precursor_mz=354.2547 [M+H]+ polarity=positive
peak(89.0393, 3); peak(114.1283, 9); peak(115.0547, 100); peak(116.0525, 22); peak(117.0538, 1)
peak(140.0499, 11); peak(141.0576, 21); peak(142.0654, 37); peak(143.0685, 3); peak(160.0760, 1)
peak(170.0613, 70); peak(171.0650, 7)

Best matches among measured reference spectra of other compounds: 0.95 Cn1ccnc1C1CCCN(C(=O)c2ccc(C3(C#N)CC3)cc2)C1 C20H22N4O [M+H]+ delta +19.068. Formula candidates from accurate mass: C19H32FN3O2 (-1.2 ppm), C22H31N3O (+2.0 ppm), C17H31F4N3 (+5.7 ppm), C17H37FNO3P (-5.9 ppm); 17 CHNOPSFCl formulas within 10 ppm. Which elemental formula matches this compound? C22H31N3O. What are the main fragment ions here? 170.0613 C11H8NO+, 142.0654 C10H8N+, 115.0547 C9H7+. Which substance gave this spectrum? 4-(1-cyanocyclopropyl)-N-[2-(3-ethylpiperidin-1-yl)-2-methylpropyl]benzamide. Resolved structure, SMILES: CCC1CCCN(C(C)(C)CNC(=O)c2ccc(C3(C#N)CC3)cc2)C1. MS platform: Bruker timsTOF Pro 2. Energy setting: 60 eV. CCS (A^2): 200.5.
